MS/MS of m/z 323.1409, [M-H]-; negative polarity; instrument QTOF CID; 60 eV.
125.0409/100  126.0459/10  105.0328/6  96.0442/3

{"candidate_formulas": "C16H21FN2O4 (-1.1 ppm), C10H25N6O2PS (-4.8 ppm), C14H26F2N2S2 (-7.3 ppm), C14H18F2N6O (-8.8 ppm); 43 CHNOPSFCl formulas within 10 ppm", "formula": "C16H21FN2O4", "fragments": "125.0409 C7H6FO-, 105.0328 C7H5O-", "smiles": "Cc1ccc(F)c(OCC(=O)N2CCCC(O)(CC(N)=O)C2)c1"}
